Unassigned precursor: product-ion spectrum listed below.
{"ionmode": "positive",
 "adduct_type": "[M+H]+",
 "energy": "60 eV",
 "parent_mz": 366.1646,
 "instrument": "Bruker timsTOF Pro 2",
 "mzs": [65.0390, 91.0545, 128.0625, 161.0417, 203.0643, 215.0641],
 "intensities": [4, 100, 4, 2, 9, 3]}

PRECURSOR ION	C21H24N3OS+
FRAGMENTS	215.0641 C12H11N2S+; 203.0643 C11H11N2S+; 91.0545 C7H7+
DIAGNOSTIC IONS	91.0545 = benzyl/tropylium
FORMULA	C21H23N3OS
GROUPS	amide, benzene ring, thiazole
SMILES	s1cc(-c2ccc(CCCNC(C)=O)cc2)nc1NCc1ccccc1
